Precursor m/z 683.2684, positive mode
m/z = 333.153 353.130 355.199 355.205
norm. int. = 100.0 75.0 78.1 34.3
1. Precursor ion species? [2M+Na]+
2. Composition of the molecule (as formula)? C18H22N2O2S
3. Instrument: Bruker timsTOF Pro 2
4. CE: 20 eV
5. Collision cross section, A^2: 253.9
